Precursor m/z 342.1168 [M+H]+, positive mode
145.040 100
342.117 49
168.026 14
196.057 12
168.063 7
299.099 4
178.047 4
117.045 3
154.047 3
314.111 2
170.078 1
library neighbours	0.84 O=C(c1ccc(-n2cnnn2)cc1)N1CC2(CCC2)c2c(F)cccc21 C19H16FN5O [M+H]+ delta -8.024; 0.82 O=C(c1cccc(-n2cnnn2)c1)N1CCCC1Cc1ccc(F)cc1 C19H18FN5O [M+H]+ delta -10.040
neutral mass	341.1088
candidate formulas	C17H13F2N5O (+2.1 ppm), C16H23NO3S2 (-7.1 ppm), C14H17F2N5OS (-7.8 ppm); 69 CHNOPSFCl formulas within 10 ppm
formula	C17H13F2N5O
precursor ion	C17H14F2N5O+
fragments	196.057 C10H8F2NO+, 178.047 C10H6F2N+, 168.063 C9H8F2N+, 168.026 C8H4F2NO+
smiles	O=C(c1ccc(-n2cnnn2)cc1)N1CCCc2cc(F)c(F)cc21
instrument	Bruker timsTOF Pro 2
collision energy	20 eV
ccs	186.9
